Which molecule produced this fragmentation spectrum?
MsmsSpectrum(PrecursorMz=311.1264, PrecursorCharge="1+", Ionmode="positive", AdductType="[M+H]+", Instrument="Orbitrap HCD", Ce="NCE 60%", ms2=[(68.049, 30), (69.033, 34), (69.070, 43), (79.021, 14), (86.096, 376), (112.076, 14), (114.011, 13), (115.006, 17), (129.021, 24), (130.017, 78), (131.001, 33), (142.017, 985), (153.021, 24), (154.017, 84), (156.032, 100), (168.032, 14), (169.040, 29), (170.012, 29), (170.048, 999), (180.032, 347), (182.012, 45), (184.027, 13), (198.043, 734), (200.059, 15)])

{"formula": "C14H19ClN4O2", "smiles": "O=C(C1CN(c2ncc(Cl)cn2)CCO1)N1CCCCC1"}
